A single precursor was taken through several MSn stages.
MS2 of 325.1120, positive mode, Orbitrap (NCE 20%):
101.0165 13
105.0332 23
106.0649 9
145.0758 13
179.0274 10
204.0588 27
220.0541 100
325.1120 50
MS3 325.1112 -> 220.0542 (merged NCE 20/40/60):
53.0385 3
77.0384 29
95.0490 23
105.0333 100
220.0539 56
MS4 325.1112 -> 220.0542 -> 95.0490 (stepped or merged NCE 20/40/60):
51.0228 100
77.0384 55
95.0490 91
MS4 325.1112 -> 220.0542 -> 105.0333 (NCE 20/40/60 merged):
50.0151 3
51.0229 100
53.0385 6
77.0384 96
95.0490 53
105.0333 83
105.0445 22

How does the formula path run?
C17H17N4OS+ -(C7H7N)-> C10H10N3OS+ -(C3H5N3S)-> C7H5O+
1. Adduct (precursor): [M+H]+
2. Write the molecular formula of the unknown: C17H16N4OS
3. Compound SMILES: O=C(NC(=S)NC1=NN(c2ccccc2)CC1)c1ccccc1
